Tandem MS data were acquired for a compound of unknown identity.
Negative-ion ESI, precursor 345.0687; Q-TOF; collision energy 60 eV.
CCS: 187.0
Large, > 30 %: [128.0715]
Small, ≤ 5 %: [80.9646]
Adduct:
[M-H]-
What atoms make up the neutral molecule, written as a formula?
C14H19ClN2O4S
Propose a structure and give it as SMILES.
CC(NS(=O)(=O)N1CCC(C(=O)O)CC1)c1cccc(Cl)c1
